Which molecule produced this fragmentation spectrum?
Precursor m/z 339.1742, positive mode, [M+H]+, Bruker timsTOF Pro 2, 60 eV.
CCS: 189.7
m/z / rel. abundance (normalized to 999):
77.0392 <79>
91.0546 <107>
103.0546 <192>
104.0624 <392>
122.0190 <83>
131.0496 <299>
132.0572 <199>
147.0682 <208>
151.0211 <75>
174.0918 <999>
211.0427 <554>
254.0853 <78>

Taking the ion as [M+H]+, the neutral mass is 339.1742 - 1.0073 = 338.1669 Da.
Of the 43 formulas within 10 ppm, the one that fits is C17H26N2O3S (+1.5 ppm, RDBE 6).
Reading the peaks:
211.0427 C10H11O3S+, loss of C7H16N2
174.0918 C11H12NO+, loss of C6H15NO2S
147.0682 C9H9NO+, loss of C8H18NO2S
132.0572 C9H8O+, loss of C8H19N2O2S
131.0496 C9H7O+, loss of C8H20N2O2S
122.0190 C7H6S+, loss of C10H21N2O3
104.0624 C8H8+, loss of C9H19N2O3S
103.0546 C8H7+, loss of C9H20N2O3S
91.0546 C7H7+, loss of C10H20N2O3S; benzyl/tropylium
Matched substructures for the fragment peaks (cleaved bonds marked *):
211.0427 *C(=O)c1ccc(CC)c(S(C)(=O)=O)c1
174.0918 *CCNC(=O)c1ccc(CC)c(*)c1
147.0682 *NC(=O)c1ccc(CC)c(*)c1
132.0572 *C(=O)c1ccc(CC)c(*)c1
The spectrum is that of 4-ethyl-3-methanesulfonyl-N-[2-(piperidin-1-yl)ethyl]benzamide, C17H26N2O3S, SMILES CCc1ccc(C(=O)NCCN2CCCCC2)cc1S(C)(=O)=O.
